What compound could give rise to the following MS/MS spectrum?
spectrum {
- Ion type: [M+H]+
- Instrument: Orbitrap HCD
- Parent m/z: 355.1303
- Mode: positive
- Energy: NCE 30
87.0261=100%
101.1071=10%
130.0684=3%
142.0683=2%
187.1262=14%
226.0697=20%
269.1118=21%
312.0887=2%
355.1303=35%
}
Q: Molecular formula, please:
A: C17H23FN2OS2
Q: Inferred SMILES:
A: O=C(CSc1ccc(F)cc1)N1CCCN(C2CCSC2)CC1
Q: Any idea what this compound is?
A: 2-[(4-fluorophenyl)sulfanyl]-1-[4-(thiolan-3-yl)-1,4-diazepan-1-yl]ethan-1-one
